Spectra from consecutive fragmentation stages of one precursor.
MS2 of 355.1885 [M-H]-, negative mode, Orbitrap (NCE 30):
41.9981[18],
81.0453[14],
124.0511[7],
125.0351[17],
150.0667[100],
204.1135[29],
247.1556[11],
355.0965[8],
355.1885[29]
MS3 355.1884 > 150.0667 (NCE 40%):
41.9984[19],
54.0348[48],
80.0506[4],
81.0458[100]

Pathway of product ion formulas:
C18H23N6O2- -(C11H15N3O)-> C7H8N3O-
Which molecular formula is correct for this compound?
C18H24N6O2
Molecular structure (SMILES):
Cc1cn[nH]c1C(=O)N1CCN(C(=O)c2[nH]ncc2C)C2CCCCC21
Can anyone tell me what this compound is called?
(4aR,8aR)-1,4-bis(4-methyl-1H-pyrazole-3-carbonyl)-decahydroquinoxaline
